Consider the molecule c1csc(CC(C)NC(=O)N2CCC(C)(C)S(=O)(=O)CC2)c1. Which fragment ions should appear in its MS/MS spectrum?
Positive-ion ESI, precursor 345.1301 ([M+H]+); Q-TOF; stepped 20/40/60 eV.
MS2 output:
mass  Rel. Int.  label
97.0110  5  C5H5S+
104.0169  13  C3H6NOS+
110.0272  2
122.0273  34  C3H8NO2S+
125.0424  4  C7H9S+
178.0901  100  C7H16NO2S+
247.1116  3  C10H19N2O3S+
